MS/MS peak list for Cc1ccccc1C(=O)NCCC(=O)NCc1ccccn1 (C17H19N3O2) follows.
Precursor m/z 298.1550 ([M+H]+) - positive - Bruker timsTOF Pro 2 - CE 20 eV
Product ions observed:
[91.0555,5] C7H7+
[92.0504,7] C6H6N+
[109.0771,90] C6H9N2+
[119.0501,100] C8H7O+
[145.0769,5] C9H9N2+
[148.0769,3] C9H10NO+
[163.0876,42] C9H11N2O+
[190.0867,57] C11H12NO2+
[280.1454,13] C17H18N3O+
[298.1560,70] C17H20N3O2+
